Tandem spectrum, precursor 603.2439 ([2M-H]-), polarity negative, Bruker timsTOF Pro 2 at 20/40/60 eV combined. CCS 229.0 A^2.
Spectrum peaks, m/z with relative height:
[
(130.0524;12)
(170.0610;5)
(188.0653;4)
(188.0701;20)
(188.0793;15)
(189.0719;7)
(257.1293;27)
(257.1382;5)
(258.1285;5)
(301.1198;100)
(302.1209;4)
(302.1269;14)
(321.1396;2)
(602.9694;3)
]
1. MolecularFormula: C16H18N2O4
2. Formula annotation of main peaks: 301.1198 C16H17N2O4-; 257.1293 C15H17N2O2-; 130.0524 C5H8NO3-
3. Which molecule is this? 4-[3-(1H-indol-5-yl)propanoyl]morpholine-3-carboxylic acid
4. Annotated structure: O=C(O)C1COCCN1C(=O)CCc1ccc2[nH]ccc2c1
